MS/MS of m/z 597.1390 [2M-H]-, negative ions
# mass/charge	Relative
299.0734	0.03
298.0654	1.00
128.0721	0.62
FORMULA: C14H15ClFNO3
PRECURSOR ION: C28H29Cl2F2N2O6-
FRAGMENTS: 298.0654 C14H14ClFNO3-, 128.0721 C6H10NO2-
SMILES: O=C(Cc1ccc(F)cc1Cl)NC1CCCC1C(=O)O
INSTRUMENT: Bruker timsTOF Pro 2
COLLISION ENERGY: 20/40/60 eV combined
CCS: 230.5
